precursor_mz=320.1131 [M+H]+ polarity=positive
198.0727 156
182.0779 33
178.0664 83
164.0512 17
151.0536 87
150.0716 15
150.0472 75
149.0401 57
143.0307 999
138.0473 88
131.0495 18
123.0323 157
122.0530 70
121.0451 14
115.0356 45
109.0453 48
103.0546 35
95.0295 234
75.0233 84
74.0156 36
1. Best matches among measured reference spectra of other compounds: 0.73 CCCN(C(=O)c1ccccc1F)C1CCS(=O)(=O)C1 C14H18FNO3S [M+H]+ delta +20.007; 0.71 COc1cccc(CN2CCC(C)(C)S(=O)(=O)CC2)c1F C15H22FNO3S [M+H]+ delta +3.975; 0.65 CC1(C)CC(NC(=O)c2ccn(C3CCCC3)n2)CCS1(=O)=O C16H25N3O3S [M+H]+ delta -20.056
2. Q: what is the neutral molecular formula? C14H19F2NO3S
3. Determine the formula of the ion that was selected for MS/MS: C14H20F2NO3S+
4. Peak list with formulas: 198.0727 C10H10F2NO+; 143.0307 C7H5F2O+; 95.0295 C6H4F+
5. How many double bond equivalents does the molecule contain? 5
6. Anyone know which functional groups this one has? sulfone, phenol, tertiary amine, benzene ring, aryl fluoride
7. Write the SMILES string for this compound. CC1(C)CCN(Cc2c(F)ccc(O)c2F)CCS1(=O)=O
8. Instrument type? Bruker timsTOF Pro 2
9. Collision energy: 60 eV
10. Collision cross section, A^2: 167.1
